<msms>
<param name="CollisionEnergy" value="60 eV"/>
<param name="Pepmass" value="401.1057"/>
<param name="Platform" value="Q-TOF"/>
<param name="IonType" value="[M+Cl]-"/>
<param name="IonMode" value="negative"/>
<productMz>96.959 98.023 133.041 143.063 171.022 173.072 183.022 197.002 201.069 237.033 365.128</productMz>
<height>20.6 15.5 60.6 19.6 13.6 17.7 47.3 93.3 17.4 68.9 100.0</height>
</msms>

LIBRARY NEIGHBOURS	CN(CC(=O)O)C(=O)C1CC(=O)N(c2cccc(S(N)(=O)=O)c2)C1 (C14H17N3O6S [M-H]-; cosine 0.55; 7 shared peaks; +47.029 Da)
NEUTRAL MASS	366.1362
FORMULA	C16H22N4O4S
RDBE	8
SMILES	CC1CNCCN1C(=O)C1CC(=O)N(c2cccc(S(N)(=O)=O)c2)C1
